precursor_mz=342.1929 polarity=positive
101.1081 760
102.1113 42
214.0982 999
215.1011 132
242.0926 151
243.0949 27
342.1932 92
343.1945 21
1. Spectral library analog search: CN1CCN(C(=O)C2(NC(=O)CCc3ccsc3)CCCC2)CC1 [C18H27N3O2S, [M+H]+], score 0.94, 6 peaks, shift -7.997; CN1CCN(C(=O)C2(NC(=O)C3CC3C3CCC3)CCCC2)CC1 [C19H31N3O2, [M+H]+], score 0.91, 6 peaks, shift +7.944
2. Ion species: [M+H]+
3. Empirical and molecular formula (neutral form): C18H23N5O2
4. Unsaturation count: 10
5. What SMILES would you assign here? CN1CCN(C(=O)C2(NC(=O)c3ccc(C#N)cn3)CCCC2)CC1
6. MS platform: Bruker timsTOF Pro 2
7. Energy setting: 20 eV
8. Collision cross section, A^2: 184.7
